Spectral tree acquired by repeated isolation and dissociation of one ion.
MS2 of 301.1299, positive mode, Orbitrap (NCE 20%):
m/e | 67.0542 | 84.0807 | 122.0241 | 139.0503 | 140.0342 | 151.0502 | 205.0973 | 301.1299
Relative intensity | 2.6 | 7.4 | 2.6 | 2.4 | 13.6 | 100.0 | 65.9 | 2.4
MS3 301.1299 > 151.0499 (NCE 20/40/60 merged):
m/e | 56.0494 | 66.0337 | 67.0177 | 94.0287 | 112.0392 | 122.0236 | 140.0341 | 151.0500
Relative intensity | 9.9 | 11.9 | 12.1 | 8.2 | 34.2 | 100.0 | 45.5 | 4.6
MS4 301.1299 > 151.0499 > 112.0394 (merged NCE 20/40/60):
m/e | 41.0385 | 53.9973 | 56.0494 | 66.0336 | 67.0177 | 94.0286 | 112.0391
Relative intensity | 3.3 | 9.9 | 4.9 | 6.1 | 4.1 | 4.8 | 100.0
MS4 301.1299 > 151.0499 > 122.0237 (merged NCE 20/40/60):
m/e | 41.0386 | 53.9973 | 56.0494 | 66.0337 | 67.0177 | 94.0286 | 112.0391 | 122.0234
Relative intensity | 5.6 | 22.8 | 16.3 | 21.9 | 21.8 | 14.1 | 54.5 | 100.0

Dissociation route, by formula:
C15H17N4O3+ -(C8H10N2O)-> C7H7N2O2+ -(C2HN)-> C5H6NO2+
C15H17N4O3+ -(C8H10N2O)-> C7H7N2O2+ -(CH3N)-> C6H4NO2+
ADDUCT	[M+H]+
FORMULA	C15H16N4O3
SMILES	O=C(c1ccc[nH]c1=O)N1CCC(Oc2cnccn2)CC1
